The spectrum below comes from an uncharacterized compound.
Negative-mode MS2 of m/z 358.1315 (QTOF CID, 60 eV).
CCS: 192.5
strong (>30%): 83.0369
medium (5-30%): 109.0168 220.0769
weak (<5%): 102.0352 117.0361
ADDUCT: [M-H]-
FORMULA: C20H17N5O2
SMILES: O=C(CCc1nc(-c2ccccc2)c(-c2ccccc2)o1)Nc1nnc[nH]1
